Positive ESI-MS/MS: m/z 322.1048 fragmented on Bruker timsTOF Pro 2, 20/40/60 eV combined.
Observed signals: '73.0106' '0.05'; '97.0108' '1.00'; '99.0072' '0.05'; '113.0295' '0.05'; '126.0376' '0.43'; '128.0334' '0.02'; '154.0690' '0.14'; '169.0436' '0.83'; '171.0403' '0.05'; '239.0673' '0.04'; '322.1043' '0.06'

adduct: [M+H]+
neutral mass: 321.0970
formula: C15H19N3OS2
smiles: Cc1csc(CCNC(=O)N(Cc2cccs2)C2CC2)n1
